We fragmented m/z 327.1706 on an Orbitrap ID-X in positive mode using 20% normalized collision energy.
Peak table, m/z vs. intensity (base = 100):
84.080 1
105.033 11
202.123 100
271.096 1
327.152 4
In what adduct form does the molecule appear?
[M+H]+
Q: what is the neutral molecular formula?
C19H22N2O3
Name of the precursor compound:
2-[(1-benzoylpiperidin-3-yl)methoxy]-6-methoxypyridine
Resolved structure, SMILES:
c1(OC)cccc(OCC2CCCN(C(=O)c3ccccc3)C2)n1
